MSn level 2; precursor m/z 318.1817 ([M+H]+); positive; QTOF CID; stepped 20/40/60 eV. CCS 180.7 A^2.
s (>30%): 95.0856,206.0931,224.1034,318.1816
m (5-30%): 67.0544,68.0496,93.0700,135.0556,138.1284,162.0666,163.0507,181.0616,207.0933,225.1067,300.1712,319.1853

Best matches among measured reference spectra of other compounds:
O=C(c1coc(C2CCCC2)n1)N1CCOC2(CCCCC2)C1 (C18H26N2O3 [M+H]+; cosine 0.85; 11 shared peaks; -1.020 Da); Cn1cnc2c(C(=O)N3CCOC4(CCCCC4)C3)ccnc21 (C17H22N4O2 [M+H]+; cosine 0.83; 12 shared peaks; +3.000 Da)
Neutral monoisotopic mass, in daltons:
317.1739
Composition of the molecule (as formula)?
C17H23N3O3
MS2 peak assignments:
224.1034 C10H14N3O3+; 206.0931 C10H12N3O2+; 138.1284 C9H16N+; 135.0556 C7H7N2O+; 95.0856 C7H11+
Can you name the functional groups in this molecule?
amide, morpholine, pyrimidine
Any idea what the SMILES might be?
[nH]1c(C2CC2)nc(C(=O)N2CCOC3(CCCCC3)C2)cc1=O
